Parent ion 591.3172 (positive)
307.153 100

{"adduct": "[2M+Na]+", "neutral_mass": "284.1637", "formula": "C16H20N4O", "rdbe": "9", "instrument": "Bruker timsTOF Pro 2", "collision_energy": "20/40/60 eV combined", "ccs": "242.5"}
